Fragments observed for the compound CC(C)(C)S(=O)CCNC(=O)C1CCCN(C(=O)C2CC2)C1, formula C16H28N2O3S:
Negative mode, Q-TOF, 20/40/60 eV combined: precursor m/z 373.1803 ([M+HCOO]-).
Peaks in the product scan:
HIGH (over 30%): [327.1742 [C16H27N2O3S-]; 195.1131 [C10H15N2O2-]; 271.1130 [C12H19N2O3S-]]
MID (5 to 30%): [253.0999]
LOW (up to 5%): [253.1076; 221.1297 [C12H17N2O2-]]
